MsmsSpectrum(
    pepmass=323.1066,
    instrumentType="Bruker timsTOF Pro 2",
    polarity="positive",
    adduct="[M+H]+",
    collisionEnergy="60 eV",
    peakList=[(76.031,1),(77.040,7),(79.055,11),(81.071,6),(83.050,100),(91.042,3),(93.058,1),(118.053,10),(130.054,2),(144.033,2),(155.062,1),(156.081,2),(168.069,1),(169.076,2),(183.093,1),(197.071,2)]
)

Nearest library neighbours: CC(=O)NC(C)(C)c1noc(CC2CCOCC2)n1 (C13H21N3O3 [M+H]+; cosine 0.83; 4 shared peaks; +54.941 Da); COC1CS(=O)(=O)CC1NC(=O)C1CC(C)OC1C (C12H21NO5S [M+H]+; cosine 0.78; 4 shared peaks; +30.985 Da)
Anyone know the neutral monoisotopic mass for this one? 322.0987
Formulas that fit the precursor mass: C15H18N2O4S (+1.8 ppm), C13H20F2N2OS2 (+2.5 ppm), C18H14F4O (+3.9 ppm); 68 CHNOPSFCl formulas within 10 ppm
Neutral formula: C15H18N2O4S
Label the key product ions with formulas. 118.053 C7H6N2+; 83.050 C5H7O+; 81.071 C6H9+; 79.055 C6H7+; 77.040 C6H5+
Diagnostic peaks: 77.040 = phenyl
Identify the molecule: 3-(4-methanesulfonylphenyl)-5-[(oxan-4-yl)methyl]-1,2,4-oxadiazole
In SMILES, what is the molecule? CS(=O)(=O)c1ccc(-c2noc(CC3CCOCC3)n2)cc1
